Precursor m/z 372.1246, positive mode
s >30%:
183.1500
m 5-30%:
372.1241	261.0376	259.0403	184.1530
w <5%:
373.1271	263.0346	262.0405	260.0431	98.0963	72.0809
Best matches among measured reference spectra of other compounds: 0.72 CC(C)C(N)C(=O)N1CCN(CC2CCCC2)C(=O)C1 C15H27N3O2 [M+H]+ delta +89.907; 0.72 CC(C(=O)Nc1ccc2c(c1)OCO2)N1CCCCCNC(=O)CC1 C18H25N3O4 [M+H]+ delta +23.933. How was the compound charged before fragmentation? [M+H]+. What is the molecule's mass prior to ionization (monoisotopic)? 371.1167. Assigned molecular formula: C17H23Cl2N3O2. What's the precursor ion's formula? C17H24Cl2N3O2+. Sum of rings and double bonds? 7. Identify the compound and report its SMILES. CCN(CC(=O)Nc1cc(Cl)ccc1Cl)CC(=O)N1CCCCC1. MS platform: Bruker timsTOF Pro 2. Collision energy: 20 eV. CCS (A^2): 192.9.
